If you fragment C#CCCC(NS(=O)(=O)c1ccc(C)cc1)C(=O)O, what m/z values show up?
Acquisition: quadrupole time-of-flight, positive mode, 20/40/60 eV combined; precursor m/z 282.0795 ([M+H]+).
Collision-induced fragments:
65.0395 5 C5H5+
67.0421 3
80.0495 31 C5H6N+
82.0653 100 C5H8N+
91.0543 51 C7H7+
127.0636 6 C6H9NO2+
139.0213 9 C7H7OS+
142.0485 5
155.0161 10 C7H7O2S+
236.0756 5 C12H14NO2S+
282.0796 18 C13H16NO4S+
CCS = 156.1
